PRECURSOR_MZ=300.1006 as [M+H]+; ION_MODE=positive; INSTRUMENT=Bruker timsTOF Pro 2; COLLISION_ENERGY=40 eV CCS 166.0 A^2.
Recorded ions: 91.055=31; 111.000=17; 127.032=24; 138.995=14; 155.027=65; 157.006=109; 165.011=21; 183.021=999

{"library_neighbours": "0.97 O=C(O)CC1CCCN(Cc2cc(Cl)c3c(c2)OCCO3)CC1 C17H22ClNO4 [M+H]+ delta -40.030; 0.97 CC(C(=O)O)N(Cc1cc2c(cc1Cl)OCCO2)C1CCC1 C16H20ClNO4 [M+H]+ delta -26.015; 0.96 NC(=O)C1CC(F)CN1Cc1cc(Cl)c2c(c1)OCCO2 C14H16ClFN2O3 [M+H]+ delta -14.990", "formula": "C14H18ClNO4", "diagnostic_ions": "91.055 = benzyl/tropylium", "smiles": "OCC1CN(Cc2cc3c(cc2Cl)OCCO3)CC1O"}
